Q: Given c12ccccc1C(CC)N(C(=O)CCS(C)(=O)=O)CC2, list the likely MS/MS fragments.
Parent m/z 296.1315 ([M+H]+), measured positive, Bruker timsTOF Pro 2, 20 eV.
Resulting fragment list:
|| M/Z || rel_int || Annotation ||
|| 296.1324 || 100 || C15H22NO3S+ ||
|| 162.1283 || 97 || C11H16N+ ||
|| 145.1016 || 51 || C11H13+ ||
|| 216.1388 || 29 || C14H18NO+ ||
|| 135.0116 || 11 || C4H7O3S+ ||
|| 73.0289 || 4 ||  ||
|| 117.0703 || 3 || C9H9+ ||
Collision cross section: 168.7
